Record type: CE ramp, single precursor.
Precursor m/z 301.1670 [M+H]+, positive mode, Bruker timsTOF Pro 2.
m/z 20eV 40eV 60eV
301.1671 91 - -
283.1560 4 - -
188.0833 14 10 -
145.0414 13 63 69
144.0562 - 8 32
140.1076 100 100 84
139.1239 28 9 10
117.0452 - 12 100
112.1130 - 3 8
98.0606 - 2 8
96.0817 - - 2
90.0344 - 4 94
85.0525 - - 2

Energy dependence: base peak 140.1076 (C8H14NO+) at low CE -> 117.0452 (C7H5N2+) at high CE.
- Suggest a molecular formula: C16H20N4O2
- Best-matching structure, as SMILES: O=C(NCCN1CCCCCC1=O)c1cccc2cn[nH]c12
- State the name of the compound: N-[2-(2-oxoazepan-1-yl)ethyl]-1H-indazole-7-carboxamide
